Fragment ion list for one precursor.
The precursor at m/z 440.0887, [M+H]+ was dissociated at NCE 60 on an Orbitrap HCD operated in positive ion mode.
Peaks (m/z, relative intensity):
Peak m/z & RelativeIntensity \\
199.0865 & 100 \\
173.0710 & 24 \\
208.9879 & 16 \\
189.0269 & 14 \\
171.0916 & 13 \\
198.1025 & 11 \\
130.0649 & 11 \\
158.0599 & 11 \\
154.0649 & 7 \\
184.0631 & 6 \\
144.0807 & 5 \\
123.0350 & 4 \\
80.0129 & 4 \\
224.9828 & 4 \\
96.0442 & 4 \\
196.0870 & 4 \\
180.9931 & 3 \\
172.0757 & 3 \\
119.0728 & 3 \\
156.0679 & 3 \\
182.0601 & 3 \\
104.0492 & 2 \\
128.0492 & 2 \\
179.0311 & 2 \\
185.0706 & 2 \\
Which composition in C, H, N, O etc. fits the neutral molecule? C19H16F3N3O4S. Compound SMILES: O=c1ccc(-c2ccccc2)nn1CCNS(=O)(=O)c1ccc(OC(F)(F)F)cc1.
